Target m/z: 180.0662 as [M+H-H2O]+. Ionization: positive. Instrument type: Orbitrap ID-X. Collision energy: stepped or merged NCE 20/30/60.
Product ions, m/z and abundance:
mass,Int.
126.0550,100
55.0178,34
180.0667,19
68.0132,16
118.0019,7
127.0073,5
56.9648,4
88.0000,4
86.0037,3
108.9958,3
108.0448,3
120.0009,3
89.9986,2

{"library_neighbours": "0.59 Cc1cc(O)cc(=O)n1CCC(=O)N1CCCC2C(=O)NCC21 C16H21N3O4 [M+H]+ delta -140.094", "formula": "C9H11NO4", "fragments": "126.0550 C6H8NO2+, 55.0178 C3H3O+", "rdbe": "5", "smiles": "Cc1cc(O)cc(=O)n1CCC(=O)O"}
